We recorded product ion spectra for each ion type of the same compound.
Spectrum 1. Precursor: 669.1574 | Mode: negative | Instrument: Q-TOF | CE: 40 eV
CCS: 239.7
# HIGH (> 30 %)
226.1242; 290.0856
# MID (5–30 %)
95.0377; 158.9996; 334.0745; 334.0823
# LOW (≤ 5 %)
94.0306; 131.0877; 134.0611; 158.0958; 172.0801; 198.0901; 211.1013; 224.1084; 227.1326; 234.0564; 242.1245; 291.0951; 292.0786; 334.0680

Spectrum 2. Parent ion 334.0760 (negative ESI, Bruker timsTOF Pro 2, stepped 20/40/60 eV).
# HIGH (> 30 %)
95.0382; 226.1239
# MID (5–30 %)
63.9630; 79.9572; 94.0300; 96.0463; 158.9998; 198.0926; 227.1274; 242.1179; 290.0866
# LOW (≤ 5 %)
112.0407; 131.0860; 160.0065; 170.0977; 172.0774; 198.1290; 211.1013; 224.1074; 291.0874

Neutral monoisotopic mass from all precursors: 335.0823 from 669.1574 as [2M-H]-; 335.0833 from 334.0760 as [M-H]-.
{"formula": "C16H17NO5S", "fragments": "from the [2M-H]- precursor, 334.0745 C16H16NO5S-, 290.0856 C15H16NO3S-, 158.9996 C5H5NO3S-", "smiles": "Cc1ccccc1C1(NS(=O)(=O)c2cc(C)c(C(=O)O)o2)CC1"}
